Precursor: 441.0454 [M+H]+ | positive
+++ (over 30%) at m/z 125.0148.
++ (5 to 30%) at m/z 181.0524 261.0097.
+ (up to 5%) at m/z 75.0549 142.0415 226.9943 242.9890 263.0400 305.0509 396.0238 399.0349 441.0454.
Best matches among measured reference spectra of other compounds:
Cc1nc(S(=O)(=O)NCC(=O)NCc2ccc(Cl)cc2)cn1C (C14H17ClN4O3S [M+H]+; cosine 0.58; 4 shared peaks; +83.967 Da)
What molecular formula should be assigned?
C17H17ClN4O4S2
Write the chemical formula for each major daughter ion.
261.0097 C9H10ClN2O3S+, 226.9943 C8H7N2O2S2+, 181.0524 C9H10ClN2+, 142.0415 C7H9ClN+, 125.0148 C7H6Cl+
Functional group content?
amide; sulfonamide; benzene ring; thiophene; aryl chloride
Tentative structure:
Cc1nc(-c2cc(S(=O)(=O)NCC(=O)NCc3ccccc3Cl)c(C)s2)no1
Known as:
N-[(2-CHLOROPHENYL)METHYL]-2-[2-METHYL-5-(5-METHYL-1,2,4-OXADIAZOL-3-YL)THIOPHENE-3-SULFONAMIDO]ACETAMIDE
Instrument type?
Orbitrap ID-X
Energy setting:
20% (normalized)
